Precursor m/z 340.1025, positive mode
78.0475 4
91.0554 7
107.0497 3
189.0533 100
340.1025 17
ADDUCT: [M+H]+
FORMULA: C14H12F3N5O2
PRECURSOR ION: C14H13F3N5O2+
FRAGMENTS: 189.0533 C9H8F3O+
RDBE: 10
SMILES: Cn1ncc2c(=O)n(Cc3cccc(OCC(F)(F)F)c3)nnc21
INSTRUMENT: Bruker timsTOF Pro 2
COLLISION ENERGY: stepped 20/40/60 eV
CCS: 170.6
